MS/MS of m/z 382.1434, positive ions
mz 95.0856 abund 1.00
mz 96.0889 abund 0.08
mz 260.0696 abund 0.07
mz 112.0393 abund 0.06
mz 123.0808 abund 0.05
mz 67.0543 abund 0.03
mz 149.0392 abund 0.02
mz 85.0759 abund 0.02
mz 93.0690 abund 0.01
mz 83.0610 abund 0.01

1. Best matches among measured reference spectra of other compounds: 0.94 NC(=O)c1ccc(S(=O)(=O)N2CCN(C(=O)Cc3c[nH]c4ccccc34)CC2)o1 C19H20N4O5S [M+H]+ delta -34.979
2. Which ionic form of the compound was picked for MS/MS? [M+H]+
3. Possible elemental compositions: C17H23N3O5S (+0.7 ppm), C13H27F3NO4PS (+2.8 ppm), C13H22F2N5O4P (-4.3 ppm), C14H25Cl2N5O3 (+7.0 ppm); 111 CHNOPSFCl formulas within 10 ppm
4. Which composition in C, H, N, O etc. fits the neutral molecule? C17H23N3O5S
5. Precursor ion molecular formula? C17H24N3O5S+
6. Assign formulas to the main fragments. 260.0696 C9H14N3O4S+; 123.0808 C8H11O+; 112.0393 C5H6NO2+; 95.0856 C7H11+; 67.0543 C5H7+
7. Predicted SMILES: NC(=O)c1ccc(S(=O)(=O)N2CCN(C(=O)C3CC4CCC3C4)CC2)o1
8. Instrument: Bruker timsTOF Pro 2
9. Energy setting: 40 eV
10. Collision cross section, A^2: 181.9
